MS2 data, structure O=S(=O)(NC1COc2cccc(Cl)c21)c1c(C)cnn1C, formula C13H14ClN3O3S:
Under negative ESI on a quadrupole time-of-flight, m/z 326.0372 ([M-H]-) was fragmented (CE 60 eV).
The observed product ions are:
68.051,88
89.002,4 (C6HO-)
95.061,100 (C5H7N2-)
111.056,5
126.994,3 (C6H4ClO-)
150.010,4 (C8H5ClN-)
159.026,17
CCS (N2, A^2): 165.0
